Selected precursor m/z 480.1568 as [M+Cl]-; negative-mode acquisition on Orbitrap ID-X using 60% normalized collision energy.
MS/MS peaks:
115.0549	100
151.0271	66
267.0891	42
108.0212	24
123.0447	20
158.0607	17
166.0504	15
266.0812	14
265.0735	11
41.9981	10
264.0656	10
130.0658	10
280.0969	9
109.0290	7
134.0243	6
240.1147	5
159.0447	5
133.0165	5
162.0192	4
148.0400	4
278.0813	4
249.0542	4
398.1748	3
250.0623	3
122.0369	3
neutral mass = 445.1889
precursor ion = C27H27ClNO5-
fragments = 267.0891 C16H13NO3-, 266.0812 C16H12NO3-, 265.0735 C16H11NO3-, 166.0504 C8H8NO3-, 158.0607 C10H8NO-, 123.0447 C7H7O2-, 115.0549 C9H7-, 41.9981 CNO-
diagnostic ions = 41.9981 = cyanate
formula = C27H27NO5
rdbe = 15
groups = carboxylic acid, amide, methoxy, benzene ring
smiles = COc1ccc(C(=O)NC2(C(=O)O)Cc3ccccc3C2)cc1OCCc1cccc(C)c1
